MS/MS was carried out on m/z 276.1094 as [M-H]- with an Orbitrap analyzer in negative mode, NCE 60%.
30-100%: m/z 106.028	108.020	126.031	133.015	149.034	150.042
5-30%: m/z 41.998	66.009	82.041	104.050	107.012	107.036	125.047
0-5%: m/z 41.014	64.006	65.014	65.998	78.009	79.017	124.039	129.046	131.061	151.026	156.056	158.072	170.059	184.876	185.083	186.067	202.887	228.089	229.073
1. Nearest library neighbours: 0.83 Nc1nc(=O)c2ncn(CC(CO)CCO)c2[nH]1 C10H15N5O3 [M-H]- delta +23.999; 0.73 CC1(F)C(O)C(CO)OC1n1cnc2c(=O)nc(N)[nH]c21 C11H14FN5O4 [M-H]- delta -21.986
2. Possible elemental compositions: C8H19F3N3O2P (-0.1 ppm), C7H16ClN9O (+0.2 ppm), C12H15N5O3 (-2.9 ppm), C12H18ClF2N3 (+3.4 ppm); 9 CHNOPSFCl formulas within 5 ppm
3. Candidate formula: C12H15N5O3
4. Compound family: Nucleosides, nucleotides, and analogues / Nucleoside and nucleotide analogues
5. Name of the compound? Entecavir
6. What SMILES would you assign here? C=C1C(CO)C(O)CC1n1cnc2c(=O)nc(N)[nH]c21
